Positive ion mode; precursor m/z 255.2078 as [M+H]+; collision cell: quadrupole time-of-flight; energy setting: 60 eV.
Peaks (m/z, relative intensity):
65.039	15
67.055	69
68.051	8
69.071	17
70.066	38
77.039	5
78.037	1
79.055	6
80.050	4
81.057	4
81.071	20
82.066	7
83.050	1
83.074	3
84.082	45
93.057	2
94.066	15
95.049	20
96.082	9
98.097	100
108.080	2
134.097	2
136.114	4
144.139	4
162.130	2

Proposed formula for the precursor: C14H27N2O2+
Precursor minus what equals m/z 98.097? C8H15NO2
What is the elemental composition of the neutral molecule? C14H26N2O2
How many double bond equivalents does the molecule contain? 3
Structure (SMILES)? CCOCC1CCCN(C(=O)C2CCCC2N)C1
